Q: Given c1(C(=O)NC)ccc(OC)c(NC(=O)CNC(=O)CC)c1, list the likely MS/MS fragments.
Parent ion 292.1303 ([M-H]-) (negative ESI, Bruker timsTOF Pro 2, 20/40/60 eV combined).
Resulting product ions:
112.0380 434
112.0413 341 C5H6NO2-
134.0246 674
164.0582 999 C8H8N2O2-
179.0814 674 C9H11N2O2-
191.0443 658 C9H7N2O3-
236.1013 845
292.1300 788 C14H18N3O4-
CCS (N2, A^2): 191.9
